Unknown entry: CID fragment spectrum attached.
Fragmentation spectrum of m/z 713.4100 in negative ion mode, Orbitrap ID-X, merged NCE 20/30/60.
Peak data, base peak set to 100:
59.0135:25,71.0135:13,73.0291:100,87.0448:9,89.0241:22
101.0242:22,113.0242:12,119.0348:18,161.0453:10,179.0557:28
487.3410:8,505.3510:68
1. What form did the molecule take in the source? [M+HCOO]-
2. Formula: C36H60O11
3. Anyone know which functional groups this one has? ester, alcohol, glycoside, steroid-type tetracycle
4. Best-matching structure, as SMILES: O=C(OC1OC(CO)C(O)C(O)C1O)C1(C)C(O)CC(O)C23CC24CCC2(C)C(C(C)CCC(O)C(C)(C)O)CCC2(C)C4CCC13
